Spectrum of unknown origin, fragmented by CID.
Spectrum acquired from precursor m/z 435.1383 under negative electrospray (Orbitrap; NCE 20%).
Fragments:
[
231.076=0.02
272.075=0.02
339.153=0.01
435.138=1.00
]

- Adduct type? [M-H]-
- Neutral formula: C24H24N2O4S
- Structure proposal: COc1ccc(-c2cc(C(=O)N3CCN(C(=O)c4cccc(O)c4)CC3)sc2C)cc1
